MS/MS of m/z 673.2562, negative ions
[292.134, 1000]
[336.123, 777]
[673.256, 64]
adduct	[2M-H]-
neutral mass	337.1314
formula	C20H19NO4
groups	carboxylic acid; amide; benzene ring
name	2-(3-{[(3'R,4S)-2,3-dihydrospiro[1-benzopyran-4,1'-cyclopropan]-3'-yl]amido}phenyl)acetic acid
smiles	O=C(O)Cc1cccc(NC(=O)C2CC23CCOc2ccccc23)c1
instrument	Bruker timsTOF Pro 2
collision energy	20 eV
ccs	249.6
